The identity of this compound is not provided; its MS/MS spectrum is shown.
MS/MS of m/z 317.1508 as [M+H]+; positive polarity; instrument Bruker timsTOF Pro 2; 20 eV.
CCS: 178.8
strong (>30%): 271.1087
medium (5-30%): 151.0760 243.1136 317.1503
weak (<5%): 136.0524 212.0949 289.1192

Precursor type [M+H]+; M(neutral) = 317.1508 - 1.0073 = 316.1435 Da.
Tolerance 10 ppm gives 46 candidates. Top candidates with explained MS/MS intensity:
C8H22FN6O4P +3.5 ppm, 98%
C17H20N2O4 +3.8 ppm, 100%
C12H21ClN6O2 +6.6 ppm, 95%
C11H21N6O3P +7.1 ppm, 95%
C10H17FN8O3 +8.7 ppm, 98%
Final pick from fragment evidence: C17H20N2O4, at +3.8 ppm, RDBE 9.
Subformula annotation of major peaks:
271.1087 C15H15N2O3+, loss of ethanol (C2H6O)
243.1136 C14H15N2O2+, loss of C3H6O2
151.0760 C9H11O2+, loss of C8H10N2O2
The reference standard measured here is ethyl 5-{[(2,3-dimethoxyphenyl)methyl]amino}pyridine-2-carboxylate, C17H20N2O4, N(Cc1cccc(OC)c1OC)c1ccc(C(=O)OCC)nc1.
